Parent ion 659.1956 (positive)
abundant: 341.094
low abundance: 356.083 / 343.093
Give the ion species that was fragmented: [2M+Na]+
Suggest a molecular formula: C16H18N2O3S
Formula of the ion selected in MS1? C32H36N4NaO6S2+
Instrument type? Bruker timsTOF Pro 2
Energy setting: 20 eV
CCS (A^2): 247.1
